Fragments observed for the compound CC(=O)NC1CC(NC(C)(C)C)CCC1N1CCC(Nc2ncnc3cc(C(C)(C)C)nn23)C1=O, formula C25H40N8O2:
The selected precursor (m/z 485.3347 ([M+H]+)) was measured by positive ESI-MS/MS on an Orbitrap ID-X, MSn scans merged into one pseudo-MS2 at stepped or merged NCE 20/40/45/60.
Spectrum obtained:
over 30%: 161.1071 [C10H13N2+], 220.1553 [C11H18N5+], 352.2237 [C19H26N7+], 369.2503 [C19H29N8+], 411.2612 [C21H31N8O+], 429.2719 [C21H33N8O2+], 485.3343 [C25H41N8O2+]
5 to 30%: 237.1708 [C12H21N4O+]
